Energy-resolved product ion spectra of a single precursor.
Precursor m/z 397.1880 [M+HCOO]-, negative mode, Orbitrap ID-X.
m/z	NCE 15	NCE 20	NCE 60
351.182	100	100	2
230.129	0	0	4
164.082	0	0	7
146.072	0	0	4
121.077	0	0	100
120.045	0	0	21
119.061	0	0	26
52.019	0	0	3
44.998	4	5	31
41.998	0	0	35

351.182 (C20H23N4O2-) is most intense at low collision energy but is overtaken by 121.077 (C7H9N2-) at high collision energy.
Empirical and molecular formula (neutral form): C20H24N4O2
Tentative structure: O=C(NC1CCCN(C(=O)c2ccccc2)C1)c1n[nH]c2c1CCCC2
